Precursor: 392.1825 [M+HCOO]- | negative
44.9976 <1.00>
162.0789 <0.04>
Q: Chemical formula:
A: C18H25N3O4
Q: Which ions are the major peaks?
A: 44.9976 CHO2-
Q: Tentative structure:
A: COc1ccc(N2CC(CNC(=O)NC3CCCCC3)OC2=O)cc1
Q: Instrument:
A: Orbitrap ID-X
Q: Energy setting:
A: 60% (normalized)
